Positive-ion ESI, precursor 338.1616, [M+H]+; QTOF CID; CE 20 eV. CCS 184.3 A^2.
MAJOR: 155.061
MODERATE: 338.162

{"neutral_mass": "337.1539", "formula": "C18H19N5O2", "fragments": "155.061 C10H7N2+", "groups": "tertiary amine; nitrile; pyridine; morpholine", "smiles": "CC1CN(Cc2cn3ccccc3c2C#N)CC(c2nc(C)no2)O1", "name": "2-{[(2R,6R)-2-methyl-6-(3-methyl-1,2,4-oxadiazol-5-yl)morpholin-4-yl]methyl}indolizine-1-carbonitrile"}
